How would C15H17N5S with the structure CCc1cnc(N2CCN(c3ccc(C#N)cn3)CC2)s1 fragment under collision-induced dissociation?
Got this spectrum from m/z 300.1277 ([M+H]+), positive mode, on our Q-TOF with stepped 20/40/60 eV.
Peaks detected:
103.030 (15, C6H3N2+), 119.061 (6, C7H7N2+), 120.057 (4, C6H6N3+), 128.054 (3), 140.041 (7, C6H8N2S+), 144.057 (2, C8H6N3+), 146.072 (49, C8H8N3+), 155.065 (27, C7H11N2S+), 172.088 (13, C10H10N3+), 300.128 (100, C15H18N5S+)
